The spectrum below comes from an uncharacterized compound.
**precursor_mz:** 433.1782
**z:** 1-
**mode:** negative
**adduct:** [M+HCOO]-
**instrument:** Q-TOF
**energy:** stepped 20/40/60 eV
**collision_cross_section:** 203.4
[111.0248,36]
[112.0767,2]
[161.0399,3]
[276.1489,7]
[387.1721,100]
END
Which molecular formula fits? C21H25FN2O4. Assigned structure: CC(C)C(=O)NC1CCN(C(=O)c2ccc(COc3ccc(F)cc3)o2)CC1.
